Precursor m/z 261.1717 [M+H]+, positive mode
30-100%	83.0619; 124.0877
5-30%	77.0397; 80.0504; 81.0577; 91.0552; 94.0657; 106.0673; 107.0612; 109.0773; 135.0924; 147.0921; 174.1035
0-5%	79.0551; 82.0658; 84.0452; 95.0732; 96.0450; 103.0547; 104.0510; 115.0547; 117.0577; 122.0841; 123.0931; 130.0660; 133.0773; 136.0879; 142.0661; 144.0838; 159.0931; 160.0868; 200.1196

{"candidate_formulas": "C11H21FN4O2 (-1.7 ppm), C14H20N4O (+2.7 ppm), C13H24O5 (+7.9 ppm); 8 CHNOPSFCl formulas within 10 ppm", "formula": "C14H20N4O", "fragments": "124.0877 C6H10N3+, 83.0619 C4H7N2+, 77.0397 C6H5+", "smiles": "Cc1cc(NC2CCC(=O)NC2C2CC2)nc(C)n1", "instrument": "Bruker timsTOF Pro 2", "collision_energy": "60 eV", "ccs": "169.7"}
